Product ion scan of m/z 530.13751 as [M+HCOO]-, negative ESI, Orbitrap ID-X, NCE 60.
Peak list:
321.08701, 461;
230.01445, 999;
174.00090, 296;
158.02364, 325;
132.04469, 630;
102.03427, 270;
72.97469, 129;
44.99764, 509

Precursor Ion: C28H24N3O6S-
Formula: C27H23N3O4S
Smiles: COc1cccc(Cn2c(SCC(=O)NCc3ccccc3)nc3c(oc4ccccc43)c2=O)c1
